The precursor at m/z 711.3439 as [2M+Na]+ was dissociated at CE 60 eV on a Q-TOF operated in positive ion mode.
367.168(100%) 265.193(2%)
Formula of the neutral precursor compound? C16H28N2O4S. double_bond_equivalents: 4.
